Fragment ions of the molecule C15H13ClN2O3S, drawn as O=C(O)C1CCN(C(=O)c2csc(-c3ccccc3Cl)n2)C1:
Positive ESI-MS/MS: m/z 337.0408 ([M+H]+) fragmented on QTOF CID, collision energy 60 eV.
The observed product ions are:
big peaks: 150.011 159.014 [C9H5NS+] 193.983 [C9H5ClNS+] 221.979 [C10H5ClNOS+]
mid-size peaks: 84.975 111.000 [C6H4Cl+] 123.000 154.972 162.011 166.973
small peaks: 137.003 158.007 [C9H4NS+]
